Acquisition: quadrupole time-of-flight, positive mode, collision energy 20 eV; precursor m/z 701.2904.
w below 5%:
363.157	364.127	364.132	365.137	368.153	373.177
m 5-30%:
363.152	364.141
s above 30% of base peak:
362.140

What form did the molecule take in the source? [2M+Na]+. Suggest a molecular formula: C17H23ClFN3O.
